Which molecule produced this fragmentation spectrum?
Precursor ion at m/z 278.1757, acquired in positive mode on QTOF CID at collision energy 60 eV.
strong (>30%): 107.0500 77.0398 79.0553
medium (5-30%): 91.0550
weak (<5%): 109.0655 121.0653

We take [M+H]+, so the intact neutral weighs 278.1757 - 1.0073 = 277.1684 Da.
Formula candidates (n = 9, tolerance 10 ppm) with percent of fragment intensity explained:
C13H24FNO4 -1.9 ppm, 100%
C16H23NO3 +2.3 ppm, 100%
C9H20FN7O2 +7.8 ppm, 100%
Parsimony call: C16H23NO3 (+2.3 ppm, RDBE 6) beats C13H24FNO4, which covers the fragments equally but needs more heteroatom kinds.
Explained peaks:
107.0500 C7H7O+, loss of C9H17NO2
91.0550 C7H7+, loss of C9H17NO3; benzyl/tropylium
79.0553 C6H7+, loss of C10H17NO3
77.0398 C6H5+, loss of C10H19NO3; phenyl
Bond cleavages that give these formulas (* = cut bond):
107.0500 *Cc1ccccc1O*
91.0550 *Cc1ccccc1*
79.0553 *c1ccccc1*
77.0398 *c1ccccc1*
So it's CC(C)Oc1ccccc1CN1CC(C)C(C(=O)O)C1, which fits C16H23NO3.
